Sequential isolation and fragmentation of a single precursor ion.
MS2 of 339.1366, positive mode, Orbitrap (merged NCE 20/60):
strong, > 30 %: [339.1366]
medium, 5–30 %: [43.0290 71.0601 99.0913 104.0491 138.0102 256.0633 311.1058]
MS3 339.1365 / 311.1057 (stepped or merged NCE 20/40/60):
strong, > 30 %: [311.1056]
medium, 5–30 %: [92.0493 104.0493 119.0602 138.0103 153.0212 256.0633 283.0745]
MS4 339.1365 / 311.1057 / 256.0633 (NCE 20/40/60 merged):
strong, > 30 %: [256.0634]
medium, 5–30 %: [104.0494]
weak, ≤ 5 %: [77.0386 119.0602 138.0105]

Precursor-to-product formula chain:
C19H20ClN4+, minus C2H4 gives C17H16ClN4+, minus C3H5N gives C14H11ClN3+
PRECURSOR_TYPE: [M+H]+. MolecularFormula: C19H19ClN4. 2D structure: CCN(CC)c1nc(-c2ccc(Cl)cc2)nnc1-c1ccccc1.
